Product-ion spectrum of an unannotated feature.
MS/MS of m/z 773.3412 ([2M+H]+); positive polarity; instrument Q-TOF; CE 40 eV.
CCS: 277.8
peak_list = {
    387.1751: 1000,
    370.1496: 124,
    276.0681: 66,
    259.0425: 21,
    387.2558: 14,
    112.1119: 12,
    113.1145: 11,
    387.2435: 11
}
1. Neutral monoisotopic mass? 386.1664
2. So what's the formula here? C21H26N2O3S
3. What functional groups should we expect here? amide, sulfone, primary amine, benzene ring
4. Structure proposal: NCC1CCC(NC(=O)c2cccc(CS(=O)(=O)c3ccccc3)c2)CC1
